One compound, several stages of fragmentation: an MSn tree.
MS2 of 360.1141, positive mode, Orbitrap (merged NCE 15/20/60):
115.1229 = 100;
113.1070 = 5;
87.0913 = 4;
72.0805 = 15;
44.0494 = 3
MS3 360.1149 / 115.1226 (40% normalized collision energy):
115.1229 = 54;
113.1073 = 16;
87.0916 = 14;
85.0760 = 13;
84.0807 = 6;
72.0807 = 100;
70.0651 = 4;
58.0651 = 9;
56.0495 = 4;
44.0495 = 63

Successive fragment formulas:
C15H23ClN3O3S+, minus C9H8ClNO3S gives C6H15N2+
{"adduct": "[M+H]+", "formula": "C15H22ClN3O3S", "smiles": "C1CN(CC)CCN1C(=O)NCCS(=O)(=O)c1ccc(Cl)cc1"}
